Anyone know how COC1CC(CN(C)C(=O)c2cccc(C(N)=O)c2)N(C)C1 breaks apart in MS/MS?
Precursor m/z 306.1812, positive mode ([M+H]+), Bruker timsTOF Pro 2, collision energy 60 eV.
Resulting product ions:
TALL [over 30%]:
75.0241 [C6H3+]	82.0659 [C5H8N+]	92.0506 [C6H6N+]	94.0662 [C6H8N+]	96.0817 [C6H10N+]	103.0189 [C7H3O+]	120.0455 [C7H6NO+]	148.0405 [C8H6NO2+]
